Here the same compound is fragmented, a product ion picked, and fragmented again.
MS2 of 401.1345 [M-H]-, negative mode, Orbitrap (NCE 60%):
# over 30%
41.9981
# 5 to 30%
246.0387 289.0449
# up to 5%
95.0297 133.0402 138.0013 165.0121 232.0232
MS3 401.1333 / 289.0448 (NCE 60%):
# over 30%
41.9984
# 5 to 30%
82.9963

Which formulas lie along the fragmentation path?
C21H22FN2O3S-, minus C7H12O gives C14H10FN2O2S-
Q: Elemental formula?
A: C21H23FN2O3S
Q: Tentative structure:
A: O1CCC(C2CN(C(=O)c3sc(NC(=O)c4cccc(F)c4)cc3C)C2)CC1
Q: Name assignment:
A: 3-fluoro-N-{4-methyl-5-[3-(oxan-4-yl)azetidine-1-carbonyl]thiophen-2-yl}benzamide
